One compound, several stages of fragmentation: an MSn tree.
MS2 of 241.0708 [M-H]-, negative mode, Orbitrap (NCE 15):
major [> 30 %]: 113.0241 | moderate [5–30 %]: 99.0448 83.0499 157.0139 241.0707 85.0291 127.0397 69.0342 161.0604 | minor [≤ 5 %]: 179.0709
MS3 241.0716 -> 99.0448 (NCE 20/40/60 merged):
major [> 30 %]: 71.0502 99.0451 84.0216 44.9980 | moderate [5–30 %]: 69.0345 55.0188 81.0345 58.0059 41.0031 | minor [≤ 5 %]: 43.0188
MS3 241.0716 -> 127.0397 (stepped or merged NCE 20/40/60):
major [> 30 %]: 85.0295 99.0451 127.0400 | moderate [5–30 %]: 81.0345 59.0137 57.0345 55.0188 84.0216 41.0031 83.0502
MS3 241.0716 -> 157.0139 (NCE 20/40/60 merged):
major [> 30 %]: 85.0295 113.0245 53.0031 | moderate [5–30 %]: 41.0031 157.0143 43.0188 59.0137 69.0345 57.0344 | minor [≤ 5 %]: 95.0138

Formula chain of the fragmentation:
C11H13O6- -(C6H6O4)-> C5H7O2-
C11H13O6- -(C5H6O3)-> C6H7O3-
C11H13O6- -(C5H8O)-> C6H5O5-
1. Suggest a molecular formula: C11H14O6
2. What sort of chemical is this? Organoheterocyclic compounds > Dihydrofurans > Furanones
3. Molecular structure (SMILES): CC=CC1OC2=C(C(=O)OC2(C)O)C(O)C1O
4. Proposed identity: Massarilactone D
5. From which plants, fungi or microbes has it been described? Carpobrotus edulis
